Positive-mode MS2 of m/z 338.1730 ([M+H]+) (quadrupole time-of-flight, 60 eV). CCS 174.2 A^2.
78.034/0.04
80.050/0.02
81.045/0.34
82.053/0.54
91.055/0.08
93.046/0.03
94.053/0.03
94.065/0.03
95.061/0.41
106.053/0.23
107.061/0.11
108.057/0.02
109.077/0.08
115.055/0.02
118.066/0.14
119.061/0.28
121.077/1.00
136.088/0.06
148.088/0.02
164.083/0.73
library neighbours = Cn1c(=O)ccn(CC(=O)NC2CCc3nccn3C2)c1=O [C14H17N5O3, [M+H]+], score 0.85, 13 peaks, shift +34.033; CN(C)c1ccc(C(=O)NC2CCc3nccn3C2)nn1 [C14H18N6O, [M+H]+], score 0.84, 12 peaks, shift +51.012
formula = C17H19N7O
precursor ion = C17H20N7O+
fragments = 164.083 C8H10N3O+; 121.077 C7H9N2+; 82.053 C4H6N2+
groups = amide; benzene ring; imidazole
smiles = Cc1ccc(-c2nnn(CC(=O)NC3CCc4nccn4C3)n2)cc1
